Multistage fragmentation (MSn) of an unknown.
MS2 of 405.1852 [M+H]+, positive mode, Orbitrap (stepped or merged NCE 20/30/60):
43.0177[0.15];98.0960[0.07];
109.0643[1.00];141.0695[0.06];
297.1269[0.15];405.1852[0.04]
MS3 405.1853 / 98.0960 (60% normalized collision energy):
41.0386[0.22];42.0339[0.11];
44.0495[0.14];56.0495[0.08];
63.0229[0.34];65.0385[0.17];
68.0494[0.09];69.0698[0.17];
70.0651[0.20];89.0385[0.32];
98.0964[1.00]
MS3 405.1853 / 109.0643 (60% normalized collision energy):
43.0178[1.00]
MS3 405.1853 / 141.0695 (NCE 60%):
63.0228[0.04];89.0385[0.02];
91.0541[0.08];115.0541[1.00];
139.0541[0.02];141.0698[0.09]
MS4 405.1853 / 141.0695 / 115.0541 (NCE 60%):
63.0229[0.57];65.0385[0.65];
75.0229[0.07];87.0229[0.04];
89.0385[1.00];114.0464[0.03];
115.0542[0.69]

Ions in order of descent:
C21H29N2O4S+, minus C15H17NO4S gives C6H12N+
C21H29N2O4S+, minus C14H20N2O3S gives C7H9O+
So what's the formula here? C21H28N2O4S
Translate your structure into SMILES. CC(=O)c1cccc(S(=O)(=O)NCC2CCN(Cc3cc(C)oc3C)CC2)c1
